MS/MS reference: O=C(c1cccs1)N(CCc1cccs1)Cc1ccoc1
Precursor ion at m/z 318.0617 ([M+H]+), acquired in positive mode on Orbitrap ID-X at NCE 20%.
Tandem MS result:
medium: 318.0619 250.0354 220.0428 208.0428 191.0525 190.0685 140.0163 128.0164 80.0493
strong: 111.0262 110.9898 81.0333
